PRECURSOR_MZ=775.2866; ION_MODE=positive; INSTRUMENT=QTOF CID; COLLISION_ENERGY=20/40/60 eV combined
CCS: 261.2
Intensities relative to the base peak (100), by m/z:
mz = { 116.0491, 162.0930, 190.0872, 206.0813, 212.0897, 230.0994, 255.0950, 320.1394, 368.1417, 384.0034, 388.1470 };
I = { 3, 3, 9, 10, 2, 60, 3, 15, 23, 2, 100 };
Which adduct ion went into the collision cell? [2M+H]+. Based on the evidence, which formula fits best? C20H19F2N3O3. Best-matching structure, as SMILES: N#Cc1cccc(CNC(=O)N2CCOC(c3cccc(OC(F)F)c3)C2)c1. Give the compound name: N-[(3-cyanophenyl)methyl]-2-[3-(difluoromethoxy)phenyl]morpholine-4-carboxamide.
